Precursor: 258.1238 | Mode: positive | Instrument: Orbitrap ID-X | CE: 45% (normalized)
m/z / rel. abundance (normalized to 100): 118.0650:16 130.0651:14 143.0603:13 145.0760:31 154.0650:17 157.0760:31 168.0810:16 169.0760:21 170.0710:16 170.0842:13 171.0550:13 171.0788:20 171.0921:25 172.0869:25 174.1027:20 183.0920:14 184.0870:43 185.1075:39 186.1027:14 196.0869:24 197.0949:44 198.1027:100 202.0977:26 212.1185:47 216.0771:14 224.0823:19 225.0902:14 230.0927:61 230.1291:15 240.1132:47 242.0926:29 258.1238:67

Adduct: [M+H]+
Formula: C14H15N3O2
Precursor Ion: C14H16N3O2+
Rdbe: 9
Groups: carboxylic acid, pyridine, pyrazole
Smiles: Cn1nc(C2CC2)c2c(C(=O)O)cc(C3CC3)nc21
